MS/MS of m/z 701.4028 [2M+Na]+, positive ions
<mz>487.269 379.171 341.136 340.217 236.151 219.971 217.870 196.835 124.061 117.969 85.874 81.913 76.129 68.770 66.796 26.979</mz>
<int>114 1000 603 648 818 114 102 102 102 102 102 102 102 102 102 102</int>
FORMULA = C19H25N5O
SMILES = Cc1cc(C)c(CNC(=O)N2CCN(c3ncccn3)CC2)c(C)c1
INSTRUMENT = Bruker timsTOF Pro 2
COLLISION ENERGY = stepped 20/40/60 eV
CCS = 244.6
